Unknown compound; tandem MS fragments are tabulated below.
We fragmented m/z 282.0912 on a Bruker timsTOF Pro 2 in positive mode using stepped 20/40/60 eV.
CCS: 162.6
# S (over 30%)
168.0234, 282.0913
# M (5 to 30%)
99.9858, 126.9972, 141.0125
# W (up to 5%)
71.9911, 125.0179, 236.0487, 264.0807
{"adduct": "[M+H]+", "fragments": "168.0234 C6H6N3OS+", "formula": "C12H15N3O3S", "groups": "alcohol, pyrimidine", "smiles": "Cc1nsc2ncn(CC(O)C3(O)CCC3)c(=O)c12"}
